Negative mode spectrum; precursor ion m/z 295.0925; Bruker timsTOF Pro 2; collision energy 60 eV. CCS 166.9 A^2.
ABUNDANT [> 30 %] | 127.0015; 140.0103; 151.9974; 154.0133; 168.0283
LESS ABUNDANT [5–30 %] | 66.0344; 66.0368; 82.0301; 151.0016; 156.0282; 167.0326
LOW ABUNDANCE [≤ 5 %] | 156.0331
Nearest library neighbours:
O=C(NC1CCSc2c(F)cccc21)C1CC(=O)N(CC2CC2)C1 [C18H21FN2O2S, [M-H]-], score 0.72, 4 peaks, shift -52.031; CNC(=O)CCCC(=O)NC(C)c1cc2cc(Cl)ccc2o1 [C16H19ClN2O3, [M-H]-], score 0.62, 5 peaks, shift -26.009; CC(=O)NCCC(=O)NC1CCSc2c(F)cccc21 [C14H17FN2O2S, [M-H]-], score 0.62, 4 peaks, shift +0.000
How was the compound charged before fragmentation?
[M-H]-
Candidate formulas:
C14H17FN2O2S (+1.0 ppm), C9H12F4N6O (-3.7 ppm), C17H16N2OS (+4.9 ppm), C9H17F5N2OS (+5.4 ppm), C12H16F4N2S (+9.3 ppm); 40 CHNOPSFCl formulas within 10 ppm
Predicted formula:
C14H17FN2O2S
SMILES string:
O=C(NC1CCSc2ccc(F)cc21)C1CC(O)CN1
Known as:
N-(6-fluoro-3,4-dihydro-2H-1-benzothiopyran-4-yl)-4-hydroxypyrrolidine-2-carboxamide
